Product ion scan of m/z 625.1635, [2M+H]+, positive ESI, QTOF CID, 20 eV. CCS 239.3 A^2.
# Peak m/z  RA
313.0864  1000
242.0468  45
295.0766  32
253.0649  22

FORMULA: C13H16N2O5S
GROUPS: carboxylic acid, lactam, sulfonamide, benzene ring
SMILES: O=C(O)CCNS(=O)(=O)c1ccc2c(c1)CCCC(=O)N2
